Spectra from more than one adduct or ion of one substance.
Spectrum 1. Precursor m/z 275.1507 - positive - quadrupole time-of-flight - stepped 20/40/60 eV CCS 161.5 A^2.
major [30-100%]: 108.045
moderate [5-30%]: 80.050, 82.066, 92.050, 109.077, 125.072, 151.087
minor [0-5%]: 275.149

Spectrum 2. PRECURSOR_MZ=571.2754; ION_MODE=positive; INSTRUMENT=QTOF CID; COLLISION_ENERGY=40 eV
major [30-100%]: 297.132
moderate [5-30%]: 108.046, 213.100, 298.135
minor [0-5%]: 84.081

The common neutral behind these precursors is 274.1434 from 275.1507 as [M+H]+, 274.1431 from 571.2754 as [2M+Na]+.
Assigned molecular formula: C14H18N4O2
Peak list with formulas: from the [2M+Na]+ precursor, 297.132 C14H18N4NaO2+, 213.100 C11H14N2NaO+, 108.046 C6H6NO+, 84.081 C5H10N+
Library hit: N-[1-cyclopropyl-1-(5-methyl-1,2,4-oxadiazol-3-yl)ethyl]-4-methyl-1H-pyrrole-3-carboxamide
Proposed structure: Cc1nc(C(C)(NC(=O)c2c[nH]cc2C)C2CC2)no1
